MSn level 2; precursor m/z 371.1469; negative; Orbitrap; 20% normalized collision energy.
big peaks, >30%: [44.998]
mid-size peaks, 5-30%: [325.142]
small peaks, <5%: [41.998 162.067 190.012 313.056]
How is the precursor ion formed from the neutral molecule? [M+HCOO]-. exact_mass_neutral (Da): 326.1491. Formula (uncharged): C16H18N6O2. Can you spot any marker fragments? 41.998 = cyanate. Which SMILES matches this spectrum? Cc1ncncc1C(=O)N1CCN(c2ncccc2C(N)=O)CC1.
